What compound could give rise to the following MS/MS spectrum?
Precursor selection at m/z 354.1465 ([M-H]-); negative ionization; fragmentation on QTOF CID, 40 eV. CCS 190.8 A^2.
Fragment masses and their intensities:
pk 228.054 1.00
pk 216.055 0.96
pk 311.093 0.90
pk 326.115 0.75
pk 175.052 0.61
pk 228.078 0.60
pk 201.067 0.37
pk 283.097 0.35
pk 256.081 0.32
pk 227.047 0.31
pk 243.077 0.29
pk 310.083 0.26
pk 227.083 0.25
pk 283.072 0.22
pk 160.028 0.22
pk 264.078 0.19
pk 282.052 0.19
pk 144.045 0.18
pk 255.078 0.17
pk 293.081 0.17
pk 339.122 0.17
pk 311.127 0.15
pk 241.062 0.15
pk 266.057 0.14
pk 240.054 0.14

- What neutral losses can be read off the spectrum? C2H4 (ethylene) to 326.115
- Based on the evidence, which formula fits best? C19H21N3O4
- Inferred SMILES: COc1ccc(NC(=O)c2coc(C3CCC3)n2)c(C(=O)NC2CC2)c1
- Name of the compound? 2-cyclobutyl-N-[2-(cyclopropylcarbamoyl)-4-methoxyphenyl]-1,3-oxazole-4-carboxamide
